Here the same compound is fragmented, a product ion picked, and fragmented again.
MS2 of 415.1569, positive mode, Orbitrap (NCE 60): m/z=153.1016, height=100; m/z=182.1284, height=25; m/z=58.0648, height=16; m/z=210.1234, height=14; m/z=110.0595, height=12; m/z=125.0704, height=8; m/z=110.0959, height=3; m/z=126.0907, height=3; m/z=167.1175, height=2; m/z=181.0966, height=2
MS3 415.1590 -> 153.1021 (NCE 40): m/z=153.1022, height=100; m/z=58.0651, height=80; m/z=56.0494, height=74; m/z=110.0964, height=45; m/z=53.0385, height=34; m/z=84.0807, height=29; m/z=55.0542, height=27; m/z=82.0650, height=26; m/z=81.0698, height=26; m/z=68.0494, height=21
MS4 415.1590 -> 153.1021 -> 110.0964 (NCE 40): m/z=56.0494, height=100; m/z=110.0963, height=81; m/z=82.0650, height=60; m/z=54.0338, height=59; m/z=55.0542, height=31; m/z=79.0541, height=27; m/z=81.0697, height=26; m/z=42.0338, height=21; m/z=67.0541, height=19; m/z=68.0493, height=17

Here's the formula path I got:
C18H22F3N4O4+ -(C10H9F3N2O3)-> C8H13N2O+ -(CHNO)-> C7H12N+
Adduct	[M+H]+
Formula	C18H21F3N4O4
Smiles	c1cc(NC(=O)CN2C(=O)NC3(CCN(CC)CC3)C2=O)ccc1OC(F)(F)F
